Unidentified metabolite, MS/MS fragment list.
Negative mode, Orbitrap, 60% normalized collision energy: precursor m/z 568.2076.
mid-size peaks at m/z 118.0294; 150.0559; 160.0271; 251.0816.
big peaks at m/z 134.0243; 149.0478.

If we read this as [M+HCOO]-, the neutral should be 568.2076 - 44.9982 = 523.2094 Da.
Within 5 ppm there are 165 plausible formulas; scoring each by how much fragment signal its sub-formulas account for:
C26H29F4N3O4 0.0 ppm, 100%
C24H26FN9O4 +0.4 ppm, 100%
C25H30N7O4P -0.6 ppm, 100%
C16H27F6N9O4 +0.7 ppm, 100%
C31H29N3O5 -2.5 ppm, 100%
Rather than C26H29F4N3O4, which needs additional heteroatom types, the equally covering C31H29N3O5 is selected (-2.5 ppm, RDBE 19).
Interpretation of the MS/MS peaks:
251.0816 C15H11N2O2-, loss of C17H19NO5
160.0271 C8H4N2O2-, loss of C24H26NO5
150.0559 C8H8NO2-, loss of C24H22N2O5
149.0478 C8H7NO2-, loss of C24H23N2O5
134.0243 C7H4NO2-, loss of C25H26N2O5
118.0294 C7H4NO-, loss of C25H26N2O6
Which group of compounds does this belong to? Benzodiazines
Match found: C31H29N3O5 / C(c1ccccc1)N1C(=O)c2c(O)cccc2NC1c1ccc(OC)c(COc2ccc(NC(C)=O)cc2)c1
Caveat: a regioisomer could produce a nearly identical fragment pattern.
